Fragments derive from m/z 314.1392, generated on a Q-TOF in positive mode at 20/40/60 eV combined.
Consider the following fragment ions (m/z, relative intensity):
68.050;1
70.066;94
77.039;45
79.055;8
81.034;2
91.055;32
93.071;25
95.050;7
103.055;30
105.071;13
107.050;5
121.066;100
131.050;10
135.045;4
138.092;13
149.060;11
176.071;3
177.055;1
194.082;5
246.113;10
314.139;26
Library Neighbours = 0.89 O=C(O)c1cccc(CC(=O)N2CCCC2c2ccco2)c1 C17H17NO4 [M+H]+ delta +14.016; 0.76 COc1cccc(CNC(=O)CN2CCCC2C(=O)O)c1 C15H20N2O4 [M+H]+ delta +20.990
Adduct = [M+H]+
Candidate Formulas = C18H19NO4 (+1.6 ppm), C19H15N5 (-2.6 ppm), C16H16FN5O (-6.3 ppm), C11H16FN7O3 (+6.6 ppm), C13H25F2NOS2 (-8.4 ppm); 37 CHNOPSFCl formulas within 10 ppm
Formula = C18H19NO4
Smiles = O=C(O)c1ccc(CCC(=O)N2CCCC2c2ccco2)cc1
